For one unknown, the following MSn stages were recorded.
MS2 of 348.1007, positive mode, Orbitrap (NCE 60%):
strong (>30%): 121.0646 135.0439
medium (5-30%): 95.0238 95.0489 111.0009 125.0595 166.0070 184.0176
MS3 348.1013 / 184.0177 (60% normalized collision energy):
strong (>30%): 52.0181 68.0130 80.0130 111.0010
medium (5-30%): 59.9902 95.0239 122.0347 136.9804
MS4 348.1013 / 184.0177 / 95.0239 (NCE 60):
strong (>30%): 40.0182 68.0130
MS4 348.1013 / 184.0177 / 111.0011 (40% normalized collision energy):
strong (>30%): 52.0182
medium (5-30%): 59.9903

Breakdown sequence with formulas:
C16H18N3O4S+, minus C10H12O2 gives C6H6N3O2S+, minus C2H3NO2 gives C4H3N2S+
What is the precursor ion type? [M+H]+. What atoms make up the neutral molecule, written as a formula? C16H17N3O4S. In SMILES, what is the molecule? CCOC(=O)c1cnc(SCC(=O)c2ccc(OC)cc2)nc1N.
